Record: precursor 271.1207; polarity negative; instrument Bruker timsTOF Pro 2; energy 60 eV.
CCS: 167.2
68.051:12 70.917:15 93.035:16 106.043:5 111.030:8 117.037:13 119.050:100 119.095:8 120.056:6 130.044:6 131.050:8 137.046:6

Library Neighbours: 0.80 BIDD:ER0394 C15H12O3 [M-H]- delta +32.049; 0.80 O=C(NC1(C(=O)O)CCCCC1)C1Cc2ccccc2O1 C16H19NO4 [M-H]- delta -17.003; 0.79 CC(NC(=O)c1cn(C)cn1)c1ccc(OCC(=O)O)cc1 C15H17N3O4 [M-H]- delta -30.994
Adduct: [M-H]-
Neutral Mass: 272.1273
Candidate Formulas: C14H16N4O2 (+2.4 ppm), C11H20ClF3N2 (+4.7 ppm), C11H22F2O3S (+8.1 ppm); 20 CHNOPSFCl formulas within 10 ppm
Formula: C14H16N4O2
Smiles: CCn1nncc1C(=O)NCC1Cc2ccccc2O1
